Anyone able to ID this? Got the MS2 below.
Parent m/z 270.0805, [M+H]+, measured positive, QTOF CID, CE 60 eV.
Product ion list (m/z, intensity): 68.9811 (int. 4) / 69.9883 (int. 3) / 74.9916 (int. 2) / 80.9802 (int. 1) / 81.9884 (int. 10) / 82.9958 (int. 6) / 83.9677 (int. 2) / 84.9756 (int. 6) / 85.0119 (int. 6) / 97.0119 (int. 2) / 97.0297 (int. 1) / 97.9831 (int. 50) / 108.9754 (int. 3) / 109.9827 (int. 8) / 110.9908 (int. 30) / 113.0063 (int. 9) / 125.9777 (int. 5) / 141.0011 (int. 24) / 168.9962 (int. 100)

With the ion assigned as [M+H]+, the free molecule has mass 270.0805 - 1.0073 = 269.0732.
Candidates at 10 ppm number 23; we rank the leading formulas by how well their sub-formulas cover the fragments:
C12H15NO4S +3.9 ppm, 98%
C7H16ClN5O2S +7.1 ppm, 76%
C10H17F2NOS2 +4.7 ppm, 73%
C10H12FN5OS -5.3 ppm, 61%
Taking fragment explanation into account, C12H15NO4S ranks highest (+3.9 ppm; RDBE 6).
Annotated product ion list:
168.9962 C7H5O3S+, loss of C5H11NO
141.0011 C6H5O2S+, loss of C6H11NO2
113.0063 C5H5OS+, loss of C7H11NO3
110.9908 C5H3OS+, loss of C7H13NO3
109.9827 C5H2OS+, loss of C7H14NO3
97.9831 C4H2OS+, loss of C8H14NO3
85.0119 C4H5S+, loss of C8H11NO4
82.9958 C4H3S+, loss of C8H13NO4
81.9884 C4H2S+, loss of C8H14NO4
Suggested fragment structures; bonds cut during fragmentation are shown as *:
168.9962 *C(=O)c1ccc(C(=O)OC)s1
141.0011 *c1ccc(C(=O)OC)s1
85.0119 *c1ccc(*)s1
82.9958 *c1ccc(*)s1
Taken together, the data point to COC(=O)c1ccc(C(=O)NCC2CCCO2)s1 (C12H15NO4S).
